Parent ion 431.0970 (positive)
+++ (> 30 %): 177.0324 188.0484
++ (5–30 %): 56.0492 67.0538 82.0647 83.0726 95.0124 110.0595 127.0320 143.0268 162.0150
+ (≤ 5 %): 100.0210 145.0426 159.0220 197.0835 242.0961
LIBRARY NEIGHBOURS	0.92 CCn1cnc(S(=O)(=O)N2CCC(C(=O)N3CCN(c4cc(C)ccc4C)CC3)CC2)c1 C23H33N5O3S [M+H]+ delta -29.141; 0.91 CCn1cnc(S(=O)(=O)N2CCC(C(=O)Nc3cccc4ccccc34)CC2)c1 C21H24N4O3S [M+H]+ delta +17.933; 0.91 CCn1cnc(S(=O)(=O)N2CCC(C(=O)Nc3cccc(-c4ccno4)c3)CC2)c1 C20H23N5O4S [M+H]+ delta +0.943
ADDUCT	[M+H]+
NEUTRAL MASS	430.0916
FORMULA	C15H22N6O3S3
SMILES	CCSc1nnc(NC(=O)C2CCN(S(=O)(=O)c3cn(CC)cn3)CC2)s1
NAME	1-[(1-ETHYL-1H-IMIDAZOL-4-YL)SULFONYL]-N-[5-(ETHYLSULFANYL)-1,3,4-THIADIAZOL-2-YL]PIPERIDINE-4-CARBOXAMIDE
INSTRUMENT	Orbitrap ID-X
COLLISION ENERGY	NCE 60
